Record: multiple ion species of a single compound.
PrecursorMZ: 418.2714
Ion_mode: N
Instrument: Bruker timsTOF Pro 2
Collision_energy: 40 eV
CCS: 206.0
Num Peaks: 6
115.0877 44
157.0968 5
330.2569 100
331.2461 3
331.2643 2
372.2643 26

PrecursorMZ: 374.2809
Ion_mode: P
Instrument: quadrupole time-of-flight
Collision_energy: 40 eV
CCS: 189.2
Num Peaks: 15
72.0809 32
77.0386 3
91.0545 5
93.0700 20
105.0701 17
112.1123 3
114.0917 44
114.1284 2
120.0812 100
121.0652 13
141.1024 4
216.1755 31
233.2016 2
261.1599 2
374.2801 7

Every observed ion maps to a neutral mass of 373.2732 from 418.2714 as [M+HCOO]-, 373.2736 from 374.2809 as [M+H]+.
Question: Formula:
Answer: C22H35N3O2
Question: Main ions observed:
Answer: from the [M+H]+ precursor, 216.1755 C15H22N+; 120.0812 C8H10N+; 114.0917 C6H12NO+; 93.0700 C7H9+; 72.0809 C4H10N+
Question: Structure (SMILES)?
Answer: C(C)(C)C(NC(C)=O)C(=O)NCc1ccccc1CN1CC(C)CC(C)C1
